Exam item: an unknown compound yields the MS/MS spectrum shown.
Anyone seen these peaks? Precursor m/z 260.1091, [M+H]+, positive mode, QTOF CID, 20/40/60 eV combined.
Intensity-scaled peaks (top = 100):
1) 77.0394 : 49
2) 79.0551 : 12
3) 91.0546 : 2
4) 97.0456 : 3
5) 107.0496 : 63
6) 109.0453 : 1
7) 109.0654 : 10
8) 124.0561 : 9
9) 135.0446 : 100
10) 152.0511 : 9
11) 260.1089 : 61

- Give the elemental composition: C15H14FNO2
- Write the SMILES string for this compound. Cc1cc(O)cc(C(=O)Nc2ccc(C)c(F)c2)c1
- Any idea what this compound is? N-(3-fluoro-4-methylphenyl)-3-hydroxy-5-methylbenzamide
